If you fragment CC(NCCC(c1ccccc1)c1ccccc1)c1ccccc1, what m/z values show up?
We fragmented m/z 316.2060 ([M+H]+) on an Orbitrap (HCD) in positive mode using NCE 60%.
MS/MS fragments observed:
**tall (30-100%)** 105.069
**medium (5-30%)** 79.054 / 91.054 / 167.086
**short (0-5%)** 103.054 / 117.070
